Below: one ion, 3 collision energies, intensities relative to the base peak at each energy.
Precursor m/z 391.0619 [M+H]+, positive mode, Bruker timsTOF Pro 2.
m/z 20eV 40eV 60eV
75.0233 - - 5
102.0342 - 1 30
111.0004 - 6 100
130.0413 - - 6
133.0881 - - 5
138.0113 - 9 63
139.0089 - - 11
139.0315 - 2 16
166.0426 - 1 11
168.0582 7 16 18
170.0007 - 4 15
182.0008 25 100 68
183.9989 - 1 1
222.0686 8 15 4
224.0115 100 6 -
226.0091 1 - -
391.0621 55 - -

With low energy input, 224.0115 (C10H7ClNO3+) is the prominent product ion; with high energy input, 111.0004 (C6H4Cl+) is.
Q: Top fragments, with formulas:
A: 224.0115 C10H7ClNO3+; 222.0686 C12H13ClNO+; 182.0008 C8H5ClNO2+; 170.0007 C7H5ClNO2+; 168.0582 C9H11ClN+; 166.0426 C9H9ClN+; 139.0315 C8H8Cl+; 138.0113 C7H5ClN+
Q: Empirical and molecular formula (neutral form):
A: C19H16Cl2N2O3
Q: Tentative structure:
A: O=C(CCn1c(=O)oc2cc(Cl)ccc21)N1CCc2ccc(Cl)cc2C1
